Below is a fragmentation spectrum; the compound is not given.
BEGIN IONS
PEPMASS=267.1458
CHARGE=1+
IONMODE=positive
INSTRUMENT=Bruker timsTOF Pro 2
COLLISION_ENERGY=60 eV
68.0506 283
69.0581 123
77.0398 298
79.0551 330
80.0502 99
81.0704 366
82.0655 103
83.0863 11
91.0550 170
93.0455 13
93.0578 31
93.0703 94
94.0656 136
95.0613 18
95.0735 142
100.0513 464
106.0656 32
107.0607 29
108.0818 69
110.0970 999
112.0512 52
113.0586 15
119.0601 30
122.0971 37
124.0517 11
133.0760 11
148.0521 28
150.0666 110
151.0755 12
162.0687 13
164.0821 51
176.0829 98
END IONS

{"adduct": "[M+H]+", "formula": "C12H18N4O3", "smiles": "Cn1c(C2C(C3CC3)CCN2C(=O)CO)n[nH]c1=O"}
